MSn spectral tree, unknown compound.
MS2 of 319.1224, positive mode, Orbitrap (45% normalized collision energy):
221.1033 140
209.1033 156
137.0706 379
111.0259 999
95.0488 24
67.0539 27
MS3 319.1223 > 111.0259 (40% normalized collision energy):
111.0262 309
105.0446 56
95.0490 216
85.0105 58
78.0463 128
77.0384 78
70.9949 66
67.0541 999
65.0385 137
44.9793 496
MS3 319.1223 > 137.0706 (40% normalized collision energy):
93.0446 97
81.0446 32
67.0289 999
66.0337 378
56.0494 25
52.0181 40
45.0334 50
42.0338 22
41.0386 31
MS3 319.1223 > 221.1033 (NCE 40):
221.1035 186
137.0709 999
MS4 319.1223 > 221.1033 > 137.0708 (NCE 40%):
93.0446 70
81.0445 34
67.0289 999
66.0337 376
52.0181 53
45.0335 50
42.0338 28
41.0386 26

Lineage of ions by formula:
C15H19N4O2S+ -(C9H12N4O2)-> C6H7S+
C15H19N4O2S+ -(C5H6S)-> C10H13N4O2+
adduct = [M+H]+
formula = C15H18N4O2S
smiles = c1(N2CCOCC2)cc(C(=O)NCCc2cccs2)ncn1
